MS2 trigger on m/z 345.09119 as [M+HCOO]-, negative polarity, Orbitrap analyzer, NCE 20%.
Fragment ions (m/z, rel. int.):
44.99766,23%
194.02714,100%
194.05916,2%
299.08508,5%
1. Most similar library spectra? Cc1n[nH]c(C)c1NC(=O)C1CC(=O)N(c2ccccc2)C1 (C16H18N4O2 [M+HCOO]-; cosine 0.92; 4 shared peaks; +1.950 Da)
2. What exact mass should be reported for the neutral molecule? 300.0932
3. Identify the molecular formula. C16H16N2O2S
4. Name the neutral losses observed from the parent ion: CH2O2 (formic acid from the adduct) to 299.08508
5. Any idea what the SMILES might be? O=C(NCc1cccs1)C1CC(=O)N(c2ccccc2)C1
